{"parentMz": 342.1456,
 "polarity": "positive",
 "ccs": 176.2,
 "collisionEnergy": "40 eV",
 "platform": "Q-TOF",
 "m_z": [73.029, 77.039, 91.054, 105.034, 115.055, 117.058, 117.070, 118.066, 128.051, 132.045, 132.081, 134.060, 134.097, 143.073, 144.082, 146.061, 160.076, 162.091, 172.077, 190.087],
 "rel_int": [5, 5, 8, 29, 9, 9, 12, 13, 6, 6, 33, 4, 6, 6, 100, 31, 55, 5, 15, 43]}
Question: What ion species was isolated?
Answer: [M+H]+
Question: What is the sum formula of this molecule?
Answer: C18H19N3O4
Question: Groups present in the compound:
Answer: amide; aniline nitrogen; nitro; benzene ring; morpholine
Question: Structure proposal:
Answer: O=C(NCc1ccccc1[N+](=O)[O-])c1ccccc1N1CCOCC1
